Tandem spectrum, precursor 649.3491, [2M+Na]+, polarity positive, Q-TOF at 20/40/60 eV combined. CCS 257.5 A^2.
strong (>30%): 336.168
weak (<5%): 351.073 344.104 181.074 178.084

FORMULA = C18H23N3O2
SMILES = Cc1ccc2cccc(NC(=O)CCNC(=O)C(C)(C)C)c2n1
